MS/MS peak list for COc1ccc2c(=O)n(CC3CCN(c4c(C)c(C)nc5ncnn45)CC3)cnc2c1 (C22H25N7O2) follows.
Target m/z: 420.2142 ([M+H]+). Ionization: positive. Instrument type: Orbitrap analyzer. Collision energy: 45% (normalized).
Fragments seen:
Medium: 81.0697 / 162.0550 / 164.0932 / 177.0660 / 257.1287 / 420.2144 | Large: 176.0932 / 244.1559
